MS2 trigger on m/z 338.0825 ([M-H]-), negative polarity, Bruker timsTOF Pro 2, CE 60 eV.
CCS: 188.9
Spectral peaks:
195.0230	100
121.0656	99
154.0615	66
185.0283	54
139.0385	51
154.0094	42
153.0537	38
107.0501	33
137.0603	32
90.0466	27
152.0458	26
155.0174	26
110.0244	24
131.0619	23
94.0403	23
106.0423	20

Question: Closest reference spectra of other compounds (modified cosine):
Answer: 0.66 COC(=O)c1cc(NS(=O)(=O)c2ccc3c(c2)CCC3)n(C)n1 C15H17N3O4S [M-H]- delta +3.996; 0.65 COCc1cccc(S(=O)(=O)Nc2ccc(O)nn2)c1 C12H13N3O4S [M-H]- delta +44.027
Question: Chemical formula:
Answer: C14H17N3O5S
Question: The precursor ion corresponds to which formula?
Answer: C14H16N3O5S-
Question: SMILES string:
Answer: COCc1cccc(S(=O)(=O)Nc2cc(C(=O)OC)nn2C)c1
